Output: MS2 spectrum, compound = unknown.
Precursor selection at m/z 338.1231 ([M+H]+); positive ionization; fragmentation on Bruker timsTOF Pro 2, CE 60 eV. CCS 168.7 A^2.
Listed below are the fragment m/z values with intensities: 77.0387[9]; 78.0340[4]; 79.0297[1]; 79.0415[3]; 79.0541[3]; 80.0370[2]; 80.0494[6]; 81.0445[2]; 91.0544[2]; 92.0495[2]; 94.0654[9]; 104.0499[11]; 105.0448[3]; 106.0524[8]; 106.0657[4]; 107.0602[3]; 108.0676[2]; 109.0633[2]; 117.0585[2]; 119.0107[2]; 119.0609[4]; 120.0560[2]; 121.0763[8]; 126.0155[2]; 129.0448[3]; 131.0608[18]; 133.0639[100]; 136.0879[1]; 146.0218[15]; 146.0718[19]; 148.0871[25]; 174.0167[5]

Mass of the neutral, [M+H]+ basis: 338.1231 - 1.0073 = 337.1158 Da
Elemental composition C15H14F3N5O (+2.3 ppm, RDBE 10), picked from 58 formulas within 10 ppm.
Product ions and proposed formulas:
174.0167 C7H3F3NO+, loss of C8H12N4
148.0871 C8H10N3+, loss of C7H5F3N2O
146.0718 C8H8N3+, loss of C7H7F3N2O
146.0218 C6H3F3N+, loss of C9H12N4O
131.0608 C8H7N2+, loss of C7H8F3N3O
121.0763 C7H9N2+, loss of C8H6F3N3O
104.0499 C7H6N+, loss of C8H9F3N4O
80.0494 C5H6N+, loss of C10H9F3N4O
78.0340 C5H4N+, loss of C10H11F3N4O
Cleaved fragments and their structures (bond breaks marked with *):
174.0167 *C(=O)c1ccncc1C(F)(F)F
146.0718 *c1ccc(C2CCCN2*)nn1
146.0218 *c1ccncc1C(F)(F)F
80.0494 *c1ccncc1*
The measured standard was 6-{1-[3-(trifluoromethyl)pyridine-4-carbonyl]pyrrolidin-2-yl}pyridazin-3-amine (C15H14F3N5O), SMILES c1nccc(C(=O)N2CCCC2c2ccc(N)nn2)c1C(F)(F)F.
